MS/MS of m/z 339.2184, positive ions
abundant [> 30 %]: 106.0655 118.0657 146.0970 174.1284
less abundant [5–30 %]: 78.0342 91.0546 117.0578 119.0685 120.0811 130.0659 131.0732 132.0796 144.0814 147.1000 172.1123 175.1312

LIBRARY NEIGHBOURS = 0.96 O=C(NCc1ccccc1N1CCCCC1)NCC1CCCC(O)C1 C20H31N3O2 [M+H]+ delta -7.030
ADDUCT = [M+H]+
NEUTRAL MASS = 338.2107
CANDIDATE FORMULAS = C20H26N4O (+1.4 ppm), C16H31FO6 (+1.9 ppm), C19H30O5 (+5.3 ppm), C12H27FN6O4 (+9.9 ppm); 26 CHNOPSFCl formulas within 10 ppm
FORMULA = C20H26N4O
DIAGNOSTIC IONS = 91.0546 = benzyl/tropylium
SMILES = O=C(NCCc1ccccn1)NCc1ccccc1N1CCCCC1
NAME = 1-{[2-(piperidin-1-yl)phenyl]methyl}-3-[2-(pyridin-2-yl)ethyl]urea
INSTRUMENT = Bruker timsTOF Pro 2
COLLISION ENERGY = 60 eV
CCS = 182.1
